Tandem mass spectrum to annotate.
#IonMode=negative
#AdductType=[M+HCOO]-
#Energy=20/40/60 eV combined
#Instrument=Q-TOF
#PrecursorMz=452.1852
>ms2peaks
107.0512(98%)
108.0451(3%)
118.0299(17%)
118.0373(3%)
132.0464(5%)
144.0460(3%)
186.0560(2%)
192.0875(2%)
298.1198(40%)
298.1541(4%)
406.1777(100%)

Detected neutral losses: CH2O2 (formic acid from the adduct) to 406.1777. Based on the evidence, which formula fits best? C23H25N3O4. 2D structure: C(CCC(=O)N1CCNC(=O)C1Cc1nc2ccccc2o1)Oc1ccccc1C.
